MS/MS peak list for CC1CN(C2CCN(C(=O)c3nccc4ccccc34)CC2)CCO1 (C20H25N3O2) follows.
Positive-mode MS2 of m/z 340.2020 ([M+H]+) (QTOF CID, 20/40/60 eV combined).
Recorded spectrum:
mass  intensity  annotation
101.0397  2
128.0505  100  C9H6N+
156.0453  9  C10H6NO+
185.0714  8  C11H9N2O+
239.1184  24  C15H15N2O+
257.1291  5
340.2026  58  C20H26N3O2+
Collision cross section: 176.3
